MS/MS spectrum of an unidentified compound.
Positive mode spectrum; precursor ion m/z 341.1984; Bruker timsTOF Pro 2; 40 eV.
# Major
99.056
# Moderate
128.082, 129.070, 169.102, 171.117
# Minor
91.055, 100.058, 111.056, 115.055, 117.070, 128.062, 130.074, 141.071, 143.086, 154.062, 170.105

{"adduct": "[M+H]+", "formula": "C19H24N4O2", "smiles": "Cc1noc(CCNC(=O)NC2C3CCC2Cc2ccccc2C3)n1"}
